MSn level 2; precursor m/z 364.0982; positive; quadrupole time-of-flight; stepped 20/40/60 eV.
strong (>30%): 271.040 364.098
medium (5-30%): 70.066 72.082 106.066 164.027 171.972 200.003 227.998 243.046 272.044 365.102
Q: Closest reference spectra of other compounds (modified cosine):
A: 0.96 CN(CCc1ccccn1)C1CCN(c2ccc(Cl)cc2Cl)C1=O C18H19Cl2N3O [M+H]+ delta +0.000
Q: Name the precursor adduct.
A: [M+H]+
Q: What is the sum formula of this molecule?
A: C18H19Cl2N3O
Q: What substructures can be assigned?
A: lactam, tertiary amine, benzene ring, pyridine, aryl chloride
Q: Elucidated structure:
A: N1(c2ccc(Cl)c(Cl)c2)CCC(N(C)CCc2ccccn2)C1=O
Q: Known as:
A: 1-(3,4-dichlorophenyl)-3-{methyl[2-(pyridin-2-yl)ethyl]amino}pyrrolidin-2-one
